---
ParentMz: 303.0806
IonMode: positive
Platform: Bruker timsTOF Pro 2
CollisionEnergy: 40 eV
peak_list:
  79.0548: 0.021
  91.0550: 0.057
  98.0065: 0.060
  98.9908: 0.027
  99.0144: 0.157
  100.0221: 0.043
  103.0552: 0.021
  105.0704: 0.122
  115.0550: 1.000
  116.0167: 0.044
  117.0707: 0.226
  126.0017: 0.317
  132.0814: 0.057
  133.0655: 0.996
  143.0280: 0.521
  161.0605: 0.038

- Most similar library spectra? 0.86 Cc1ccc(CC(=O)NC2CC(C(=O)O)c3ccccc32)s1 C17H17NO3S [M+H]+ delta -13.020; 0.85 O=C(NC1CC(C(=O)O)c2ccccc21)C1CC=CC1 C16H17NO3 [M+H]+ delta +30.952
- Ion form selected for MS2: [M+H]+
- Give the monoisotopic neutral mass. 302.0725
- Suggest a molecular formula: C15H14N2O3S
- Structural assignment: C(=O)(O)C1CC(NC(=O)Cc2cncs2)c2ccccc21
